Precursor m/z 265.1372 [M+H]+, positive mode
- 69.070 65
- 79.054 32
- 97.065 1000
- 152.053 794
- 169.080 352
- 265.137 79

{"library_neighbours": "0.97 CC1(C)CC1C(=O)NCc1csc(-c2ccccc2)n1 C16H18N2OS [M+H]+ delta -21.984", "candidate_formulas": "C14H20N2OS (+1.1 ppm), C12H22FO3P (+3.3 ppm), C9H15F3N6 (-4.2 ppm); 5 CHNOPSFCl formulas within 5 ppm", "formula": "C14H20N2OS", "fragments": "169.080 C8H13N2S+, 152.053 C8H10NS+, 97.065 C6H9O+, 79.054 C6H7+, 69.070 C5H9+", "smiles": "CC1(C)CC1C(=O)NCc1nc2c(s1)CCCC2", "instrument": "Orbitrap ID-X", "collision_energy": "NCE 30%"}
